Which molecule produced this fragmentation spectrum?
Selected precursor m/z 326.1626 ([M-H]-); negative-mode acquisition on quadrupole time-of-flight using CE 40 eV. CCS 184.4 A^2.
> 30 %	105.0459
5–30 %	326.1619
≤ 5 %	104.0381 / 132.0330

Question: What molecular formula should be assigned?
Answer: C17H21N5O2
Question: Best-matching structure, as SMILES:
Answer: Cc1[nH]c(C#N)cc1C(=O)NCC1CCCOC1c1ccnn1C
